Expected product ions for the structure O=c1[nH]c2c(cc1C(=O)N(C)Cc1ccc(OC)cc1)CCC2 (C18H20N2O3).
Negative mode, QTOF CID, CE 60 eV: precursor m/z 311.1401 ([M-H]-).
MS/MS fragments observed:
93.0346 17
118.0296 100
120.0450 76
131.0374 2
132.0455 21
134.0611 54
220.0760 3
233.0737 2
238.0866 4
263.0828 32
277.0994 2
Ion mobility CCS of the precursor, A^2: 183.9
